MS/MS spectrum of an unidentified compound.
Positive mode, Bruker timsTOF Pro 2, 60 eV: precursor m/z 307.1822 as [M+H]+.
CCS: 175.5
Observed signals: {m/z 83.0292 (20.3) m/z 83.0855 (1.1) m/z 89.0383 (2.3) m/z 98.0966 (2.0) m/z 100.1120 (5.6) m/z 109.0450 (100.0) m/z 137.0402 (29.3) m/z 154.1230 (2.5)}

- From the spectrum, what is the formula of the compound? C17H23FN2O2
- Suggested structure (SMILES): Cc1ccc(F)cc1C(=O)NCCC(=O)N1CCCCCC1
